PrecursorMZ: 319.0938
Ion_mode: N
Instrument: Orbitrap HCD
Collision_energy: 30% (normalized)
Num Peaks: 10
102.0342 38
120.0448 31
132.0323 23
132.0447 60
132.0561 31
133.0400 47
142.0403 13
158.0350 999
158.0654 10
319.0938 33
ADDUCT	[M-H]-
CANDIDATE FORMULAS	C16H12N6O2 (-3.4 ppm), C16H14F6 (+3.5 ppm), C11H23F2O4PS (-3.7 ppm), C14H11F3N6 (+4.2 ppm), C14H21ClO6 (-5.0 ppm); 39 CHNOPSFCl formulas within 5 ppm
FORMULA	C16H12N6O2
SMILES	O=C(Cn1nnc2ccccc2c1=O)Nc1nc2ccccc2[nH]1
